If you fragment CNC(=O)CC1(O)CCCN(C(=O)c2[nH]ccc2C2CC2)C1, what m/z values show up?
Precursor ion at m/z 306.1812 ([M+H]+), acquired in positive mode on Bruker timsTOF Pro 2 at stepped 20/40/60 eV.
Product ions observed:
mz,intensity,formula
77.0390,26,C6H5+
79.0546,31,C6H7+
80.0498,21,C5H6N+
82.0653,42,C5H8N+
96.0812,512,C6H10N+
106.0656,73,C7H8N+
124.0763,52,C7H10NO+
126.0918,36,C7H12NO+
138.0920,34,C8H12NO+
142.0867,21,C7H12NO2+
155.1185,350,C8H15N2O+
173.1293,999,C8H17N2O2+
306.1814,33,C16H24N3O3+
